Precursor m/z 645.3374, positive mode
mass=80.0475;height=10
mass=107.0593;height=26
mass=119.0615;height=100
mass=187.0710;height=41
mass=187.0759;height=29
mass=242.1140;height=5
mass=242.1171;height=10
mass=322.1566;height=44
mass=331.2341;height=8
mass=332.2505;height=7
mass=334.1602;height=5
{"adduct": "[2M+Na]+", "formula": "C17H21N5O", "smiles": "CCn1nc(C)cc1C(=O)Nc1nc2cc(C)ccc2n1CC", "instrument": "Bruker timsTOF Pro 2", "collision_energy": "60 eV"}
